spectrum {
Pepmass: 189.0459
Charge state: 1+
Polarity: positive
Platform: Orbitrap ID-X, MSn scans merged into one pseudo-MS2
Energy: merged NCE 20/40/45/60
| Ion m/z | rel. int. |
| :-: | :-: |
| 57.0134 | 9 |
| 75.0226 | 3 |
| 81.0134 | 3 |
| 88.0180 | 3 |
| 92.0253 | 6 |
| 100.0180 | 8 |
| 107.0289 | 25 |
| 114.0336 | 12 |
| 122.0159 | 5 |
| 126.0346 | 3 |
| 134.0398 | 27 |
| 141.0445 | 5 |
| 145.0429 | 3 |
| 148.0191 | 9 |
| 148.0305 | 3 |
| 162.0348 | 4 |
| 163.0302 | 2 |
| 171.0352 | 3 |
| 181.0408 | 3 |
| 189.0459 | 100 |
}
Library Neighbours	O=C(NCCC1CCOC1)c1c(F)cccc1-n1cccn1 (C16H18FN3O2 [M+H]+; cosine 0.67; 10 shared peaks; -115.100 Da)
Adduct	[M+H-H2O]+
Formula	C10H7FN2O2
Precursor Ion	C10H6FN2O+
Fragments	141.0445 C9H5N2+; 107.0289 C7H4F+; 92.0253 C6H4O+
Smiles	O=C(O)c1c(F)cccc1-n1cccn1
